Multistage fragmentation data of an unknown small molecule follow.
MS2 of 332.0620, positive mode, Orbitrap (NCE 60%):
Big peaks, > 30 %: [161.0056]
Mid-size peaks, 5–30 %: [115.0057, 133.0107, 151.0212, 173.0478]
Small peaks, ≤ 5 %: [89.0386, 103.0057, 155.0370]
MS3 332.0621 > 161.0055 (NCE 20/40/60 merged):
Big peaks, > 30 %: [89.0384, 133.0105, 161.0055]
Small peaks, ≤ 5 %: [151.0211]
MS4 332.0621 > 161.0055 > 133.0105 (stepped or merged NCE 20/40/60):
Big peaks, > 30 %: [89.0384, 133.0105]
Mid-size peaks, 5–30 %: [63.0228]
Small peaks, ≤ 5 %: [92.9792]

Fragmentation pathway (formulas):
C16H15ClN3OS+ -(C7H10ClN3)-> C9H5OS+ -(CO)-> C8H5S+
Note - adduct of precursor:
[M+H]+
Q: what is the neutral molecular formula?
C16H14ClN3OS
Connectivity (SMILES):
O=C(c1cc2ccccc2s1)N1CC(Cn2cc(Cl)cn2)C1
